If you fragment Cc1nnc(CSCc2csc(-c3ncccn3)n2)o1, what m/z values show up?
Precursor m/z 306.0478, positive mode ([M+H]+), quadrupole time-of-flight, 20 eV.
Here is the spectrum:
mz,intensity
176.028,92
208.000,100
306.049,80
